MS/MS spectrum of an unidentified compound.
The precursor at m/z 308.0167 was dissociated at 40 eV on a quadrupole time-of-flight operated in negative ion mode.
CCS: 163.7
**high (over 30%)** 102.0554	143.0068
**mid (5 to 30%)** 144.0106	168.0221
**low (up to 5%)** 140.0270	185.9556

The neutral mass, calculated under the [M-H]- assumption, is 308.0167 + 1.0073 = 309.0240 Da.
Candidates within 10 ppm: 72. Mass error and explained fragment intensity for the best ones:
C9H7ClF3N5O2 -0.2 ppm, 100%
C8H7F3N5O3P +0.4 ppm, 100%
C11H13ClFNO4S +0.6 ppm, 100%
C12H11N3O3S2 -0.7 ppm, 100%
Fragment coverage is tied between C11H13ClFNO4S and C12H11N3O3S2; the assignment is C11H13ClFNO4S (+0.6 ppm, RDBE 5).
Which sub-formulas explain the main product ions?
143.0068 C7H5ClF-, loss of C4H7NO4S
102.0554 C4H8NO2-, loss of C7H4ClFO2S
The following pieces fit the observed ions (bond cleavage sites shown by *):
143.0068 *Cc1c(F)cccc1Cl
102.0554 *N(C)C(C)C(=O)O
ID: CC(C(=O)O)N(C)S(=O)(=O)Cc1c(F)cccc1Cl  FORMULA: C11H13ClFNO4S
